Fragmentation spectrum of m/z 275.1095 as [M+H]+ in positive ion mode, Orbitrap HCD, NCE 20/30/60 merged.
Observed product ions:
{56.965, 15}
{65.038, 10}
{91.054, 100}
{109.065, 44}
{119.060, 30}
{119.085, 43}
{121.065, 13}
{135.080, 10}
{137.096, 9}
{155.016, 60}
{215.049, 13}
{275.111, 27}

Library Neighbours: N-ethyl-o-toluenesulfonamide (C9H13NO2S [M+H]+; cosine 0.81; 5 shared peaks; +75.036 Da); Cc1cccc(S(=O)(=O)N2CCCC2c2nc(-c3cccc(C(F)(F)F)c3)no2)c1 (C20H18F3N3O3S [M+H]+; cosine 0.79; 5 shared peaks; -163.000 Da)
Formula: C16H18O2S
Class: Toluenes
Groups: sulfone; benzene ring
Smiles: Cc1ccc(S(=O)(=O)c2c(C)cc(C)cc2C)cc1
